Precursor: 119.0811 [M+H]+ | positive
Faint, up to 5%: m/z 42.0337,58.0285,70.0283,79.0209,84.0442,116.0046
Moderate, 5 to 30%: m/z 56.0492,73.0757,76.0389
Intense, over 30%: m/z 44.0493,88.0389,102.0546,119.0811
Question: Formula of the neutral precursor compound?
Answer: C4H10N2O2
Question: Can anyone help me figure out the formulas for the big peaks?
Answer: 102.0546 C4H8NO2+, 88.0389 C3H6NO2+, 76.0389 C2H6NO2+, 73.0757 C3H9N2+, 44.0493 C2H6N+
Question: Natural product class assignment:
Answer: Amino acids and Peptides > Small peptides > Aminoacids
Question: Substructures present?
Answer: carboxylic acid; primary amine; secondary amine
Question: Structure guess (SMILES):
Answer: CNCC(N)C(=O)O
Question: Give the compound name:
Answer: alpha-Amino-beta-methylaminopropionic acid
Question: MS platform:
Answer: Orbitrap ID-X
Question: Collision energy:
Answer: NCE 15
